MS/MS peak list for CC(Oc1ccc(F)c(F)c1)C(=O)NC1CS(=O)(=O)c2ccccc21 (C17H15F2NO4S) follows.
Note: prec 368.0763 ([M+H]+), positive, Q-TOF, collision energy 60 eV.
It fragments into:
| m/z | rel. int. | ion |
|---|---|---|
| 77.039 | 63 | C6H5+ |
| 83.029 | 9 | C5H4F+ |
| 91.054 | 4 | C7H7+ |
| 99.023 | 2 | C8H3+ |
| 102.047 | 3 | C8H6+ |
| 103.055 | 100 | C8H7+ |
| 109.009 | 4 |  |
| 109.045 | 50 | C7H6F+ |
| 111.029 | 3 |  |
| 113.020 | 51 | C6H3F2+ |
| 114.028 | 10 | C6H4F2+ |
| 118.040 | 4 | C8H6O+ |
| 121.009 | 3 |  |
| 127.036 | 69 | C7H5F2+ |
| 129.051 | 37 | C7H7F2+ |
| 137.005 | 2 | C7H5OS+ |
| 137.038 | 2 |  |
| 141.026 | 11 |  |
| 157.045 | 16 | C8H7F2O+ |
